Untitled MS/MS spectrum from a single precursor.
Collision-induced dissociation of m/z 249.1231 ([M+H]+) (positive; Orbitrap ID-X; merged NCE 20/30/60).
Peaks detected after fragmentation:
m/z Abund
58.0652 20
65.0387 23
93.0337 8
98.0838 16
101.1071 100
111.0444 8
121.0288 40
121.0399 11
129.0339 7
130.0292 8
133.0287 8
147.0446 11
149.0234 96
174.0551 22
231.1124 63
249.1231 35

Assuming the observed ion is [M+H]+, M is 249.1231 - 1.0073 = 248.1158 Da.
Candidates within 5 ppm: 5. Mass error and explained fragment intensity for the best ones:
C11H18F2N2S -0.2 ppm, 58%
C13H16N2O3 -1.1 ppm, 100%
C8H17ClN6O +2.4 ppm, 92%
C7H17N6O2P +3.1 ppm, 67%
Fragment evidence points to C13H16N2O3; deviation -1.1 ppm, 7 rings plus double bonds.
Reading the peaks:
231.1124 C13H15N2O2+, loss of water (H2O)
174.0551 C10H8NO2+, loss of C3H9NO
149.0234 C8H5O3+, loss of C5H12N2
121.0288 C7H5O2+, loss of C6H12N2O
101.1071 C5H13N2+, loss of C8H4O3
65.0387 C5H5+, loss of C8H12N2O3
58.0652 C3H8N+, loss of C10H9NO3
Taken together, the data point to CN1CCN(C(=O)c2ccccc2C(=O)O)CC1 (C13H16N2O3).
Isomers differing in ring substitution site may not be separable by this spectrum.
